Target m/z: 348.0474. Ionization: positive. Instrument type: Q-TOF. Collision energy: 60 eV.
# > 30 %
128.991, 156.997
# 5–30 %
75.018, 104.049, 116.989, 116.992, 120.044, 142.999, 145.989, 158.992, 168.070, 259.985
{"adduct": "[M+H]+", "formula": "C14H15ClFNO4S", "smiles": "O=C(O)C1C2CCCC2CN1S(=O)(=O)c1ccc(F)cc1Cl", "name": "2-(2-chloro-4-fluorobenzenesulfonyl)-octahydrocyclopenta[c]pyrrole-1-carboxylic acid"}
